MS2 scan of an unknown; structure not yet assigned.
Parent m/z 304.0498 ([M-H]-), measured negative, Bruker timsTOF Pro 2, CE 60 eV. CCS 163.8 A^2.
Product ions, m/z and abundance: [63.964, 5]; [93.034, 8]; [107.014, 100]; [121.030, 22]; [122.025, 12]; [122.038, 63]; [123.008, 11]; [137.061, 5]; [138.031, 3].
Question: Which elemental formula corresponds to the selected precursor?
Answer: C11H14NO7S-
Question: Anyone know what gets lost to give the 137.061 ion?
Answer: C3H5NO5S
Question: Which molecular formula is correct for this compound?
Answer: C11H15NO7S
Question: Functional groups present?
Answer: carboxylic acid; alcohol; methoxy; sulfonamide; benzene ring
Question: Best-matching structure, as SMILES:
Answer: c1(OC)ccc(S(=O)(=O)NC(CO)C(=O)O)cc1OC
Question: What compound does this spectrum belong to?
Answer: 2-(3,4-dimethoxybenzenesulfonamido)-3-hydroxypropanoic acid
